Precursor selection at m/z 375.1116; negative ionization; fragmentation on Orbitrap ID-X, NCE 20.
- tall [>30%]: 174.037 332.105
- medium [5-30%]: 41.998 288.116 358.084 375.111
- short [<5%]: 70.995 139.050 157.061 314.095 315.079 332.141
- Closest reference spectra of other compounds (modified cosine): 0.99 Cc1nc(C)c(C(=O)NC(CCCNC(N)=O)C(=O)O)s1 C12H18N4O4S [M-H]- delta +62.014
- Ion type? [M-H]-
- neutral_monoisotopic_mass: 376.1205
- Which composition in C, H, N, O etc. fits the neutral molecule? C17H20N4O4S
- Major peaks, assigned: 332.105 C16H18N3O3S-, 174.037 C10H8NS-, 41.998 CNO-
- Which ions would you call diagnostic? 41.998 = cyanate
- Propose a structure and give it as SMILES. Cc1nc(-c2ccccc2)sc1C(=O)NC(CCCNC(N)=O)C(=O)O
- Record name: EiM08-03954
